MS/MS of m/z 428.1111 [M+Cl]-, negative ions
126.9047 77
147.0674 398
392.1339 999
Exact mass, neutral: 393.1413. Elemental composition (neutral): C18H18F3N5O2. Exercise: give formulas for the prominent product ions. 392.1339 C18H17F3N5O2-; 147.0674 C7H7N4-. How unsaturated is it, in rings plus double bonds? 11. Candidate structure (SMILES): Cc1cc2nccc(NC(=O)NCc3ccc(COCC(F)(F)F)cc3)n2n1. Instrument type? Orbitrap ID-X. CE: 15% (normalized).
